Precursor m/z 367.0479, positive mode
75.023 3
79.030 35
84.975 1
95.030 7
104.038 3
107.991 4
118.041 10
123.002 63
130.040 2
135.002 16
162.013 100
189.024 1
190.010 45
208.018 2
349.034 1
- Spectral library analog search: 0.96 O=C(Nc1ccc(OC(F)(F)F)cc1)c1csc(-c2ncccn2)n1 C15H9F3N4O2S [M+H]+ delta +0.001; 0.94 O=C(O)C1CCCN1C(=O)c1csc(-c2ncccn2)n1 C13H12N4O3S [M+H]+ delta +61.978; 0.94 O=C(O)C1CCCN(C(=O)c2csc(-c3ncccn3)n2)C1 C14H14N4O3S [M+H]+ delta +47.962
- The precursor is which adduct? [M+H]+
- Empirical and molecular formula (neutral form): C15H9F3N4O2S
- What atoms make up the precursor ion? C15H10F3N4O2S+
- Annotation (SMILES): O=C(Nc1cccc(OC(F)(F)F)c1)c1csc(-c2ncccn2)n1
- Which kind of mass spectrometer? Bruker timsTOF Pro 2
- Energy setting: 60 eV
- CCS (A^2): 178.8
